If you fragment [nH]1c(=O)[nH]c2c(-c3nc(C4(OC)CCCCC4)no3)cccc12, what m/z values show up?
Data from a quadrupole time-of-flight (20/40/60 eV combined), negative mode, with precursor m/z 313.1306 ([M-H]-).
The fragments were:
n  m/z  Relative
1  129.0335  14.3
2  132.0338  19.9
3  157.0281  32.7
4  159.0195  2.1
5  183.0309  3.2
6  200.0339  100.0
7  253.0720  2.3
8  281.1045  4.9
9  313.1312  70.6
